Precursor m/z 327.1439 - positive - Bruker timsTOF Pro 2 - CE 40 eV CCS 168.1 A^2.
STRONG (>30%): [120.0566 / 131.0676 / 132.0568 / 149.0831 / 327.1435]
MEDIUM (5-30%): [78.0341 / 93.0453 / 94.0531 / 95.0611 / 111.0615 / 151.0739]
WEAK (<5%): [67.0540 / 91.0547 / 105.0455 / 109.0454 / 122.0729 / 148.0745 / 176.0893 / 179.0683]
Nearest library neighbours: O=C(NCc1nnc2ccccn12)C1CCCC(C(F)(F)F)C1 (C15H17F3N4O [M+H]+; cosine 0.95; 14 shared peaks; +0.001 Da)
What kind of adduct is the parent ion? [M+H]+
State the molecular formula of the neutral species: C15H17F3N4O
Assign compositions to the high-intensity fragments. 151.0739 C7H10F3+; 131.0676 C7H9F2+; 109.0454 C7H6F+; 78.0341 C5H4N+
How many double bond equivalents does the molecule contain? 8
Best-matching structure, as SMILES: C1CCC(C(=O)NCc2nnc3ccccn23)C(C(F)(F)F)C1
